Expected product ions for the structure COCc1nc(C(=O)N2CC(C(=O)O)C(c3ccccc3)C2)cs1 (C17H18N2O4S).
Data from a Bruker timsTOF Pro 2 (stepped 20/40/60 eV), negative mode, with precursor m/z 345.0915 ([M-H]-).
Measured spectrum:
115.055 3
117.071 71
128.017 8
171.023 39
301.102 12
345.092 100
